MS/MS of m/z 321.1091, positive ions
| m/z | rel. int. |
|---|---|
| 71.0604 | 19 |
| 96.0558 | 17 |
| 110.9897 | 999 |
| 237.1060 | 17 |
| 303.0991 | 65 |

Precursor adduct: [M+H]+. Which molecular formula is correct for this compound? C16H20N2OS2. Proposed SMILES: CC(C)(C)C1CCc2nc(NC(=O)c3cccs3)sc2C1. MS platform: Orbitrap ID-X. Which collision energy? NCE 60.
